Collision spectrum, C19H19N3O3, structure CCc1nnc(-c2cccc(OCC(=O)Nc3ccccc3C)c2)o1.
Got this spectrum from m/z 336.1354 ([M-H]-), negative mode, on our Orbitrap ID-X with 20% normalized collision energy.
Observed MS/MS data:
mz <- c(107.0498, 189.0662, 278.1293, 336.1347)
height <- c(5.9, 100.0, 71.5, 64.1)
label <- c("C7H7O-", "C10H9N2O2-", "C17H16N3O-", "C19H18N3O3-")
